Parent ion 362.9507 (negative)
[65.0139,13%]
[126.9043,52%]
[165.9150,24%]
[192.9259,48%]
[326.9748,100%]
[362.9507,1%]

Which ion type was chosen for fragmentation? [M+Cl]-
Write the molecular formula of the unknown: C10H9IN4O
Annotated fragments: 326.9748 C10H8IN4O-; 192.9259 C3H2IN2-; 126.9043 I-; 65.0139 C3HN2-
Which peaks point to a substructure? 126.9043 = iodide
Please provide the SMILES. c1ccnc(CNC(=O)c2[nH]ncc2I)c1
Instrument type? Orbitrap ID-X
Which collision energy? stepped or merged NCE 15/20/60
